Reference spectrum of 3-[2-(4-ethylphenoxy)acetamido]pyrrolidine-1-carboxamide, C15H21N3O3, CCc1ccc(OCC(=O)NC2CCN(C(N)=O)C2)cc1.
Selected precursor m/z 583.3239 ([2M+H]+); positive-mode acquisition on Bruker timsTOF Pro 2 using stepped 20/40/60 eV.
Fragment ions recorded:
85.0384 6 C3H5N2O+
113.0710 15 C5H9N2O+
135.0808 12 C9H11O+
275.1386 100 C15H19N2O3+
292.1655 99 C15H22N3O3+
